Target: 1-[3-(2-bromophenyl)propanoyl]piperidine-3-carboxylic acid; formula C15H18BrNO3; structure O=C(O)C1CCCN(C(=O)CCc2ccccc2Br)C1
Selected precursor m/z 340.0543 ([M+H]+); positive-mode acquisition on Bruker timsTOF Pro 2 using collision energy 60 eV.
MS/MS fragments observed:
<productMz>69.0686 77.0395 78.0461 84.0806 90.0473 102.0470 103.0531 104.0618 112.0761 130.0872 168.9639</productMz>
<rel_int>42 100 146 999 25 45 277 998 199 109 86</rel_int>
<assignment>"C5H9+" "C6H5+" "C6H6+" "C5H10N+" "C7H6+" "C8H6+" "C8H7+" "C8H8+" "C6H10NO+" "C6H12NO2+" "C7H6Br+"</assignment>
Ion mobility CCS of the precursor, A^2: 243.4
